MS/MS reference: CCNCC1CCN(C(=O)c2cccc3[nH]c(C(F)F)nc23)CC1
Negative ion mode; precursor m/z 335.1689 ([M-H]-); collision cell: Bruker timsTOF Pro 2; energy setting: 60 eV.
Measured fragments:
184.0519 / 33 <C10H6N3O->, 180.0511 / 58, 166.0350 / 100 <C8H4F2N2->, 162.0595 / 29, 161.0516 / 79 <C9H6FN2->, 160.0438 / 92 <C9H5FN2->, 157.0766 / 66, 156.0692 / 77, 156.0323 / 35 <C9H4N2O->, 155.0490 / 30, 148.0444 / 55 <C8H5FN2->, 147.0360 / 34 <C8H4FN2->, 146.0283 / 50 <C8H3FN2->, 143.0606 / 25, 142.0532 / 29, 131.0616 / 54 <C8H7N2->, 130.0534 / 57 <C8H6N2->, 129.0455 / 26 <C8H5N2->, 127.0299 / 61 <C8H3N2->, 115.0299 / 58 <C7H3N2->
